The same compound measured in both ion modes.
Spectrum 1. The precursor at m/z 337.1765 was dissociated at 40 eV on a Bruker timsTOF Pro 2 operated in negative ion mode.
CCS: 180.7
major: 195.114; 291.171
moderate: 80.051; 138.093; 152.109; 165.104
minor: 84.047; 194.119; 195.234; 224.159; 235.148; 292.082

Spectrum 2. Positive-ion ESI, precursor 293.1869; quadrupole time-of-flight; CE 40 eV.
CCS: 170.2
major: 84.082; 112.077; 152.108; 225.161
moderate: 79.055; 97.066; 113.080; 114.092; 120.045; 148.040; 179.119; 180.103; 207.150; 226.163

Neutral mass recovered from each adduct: 292.1783 from 337.1765 as [M+HCOO]-, 292.1796 from 293.1869 as [M+H]+.
formula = C16H24N2O3
fragments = from the [M+HCOO]- precursor, 291.171 C16H23N2O3-; 195.114 C10H15N2O2-; 152.109 C9H14NO-; 138.093 C8H12NO-; 80.051 C5H6N-
smiles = O=C(NC1CC2CCC1O2)C1CCCN(C(=O)C2CC2)C1
name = 1-cyclopropanecarbonyl-N-{7-oxabicyclo[2.2.1]heptan-2-yl}piperidine-3-carboxamide
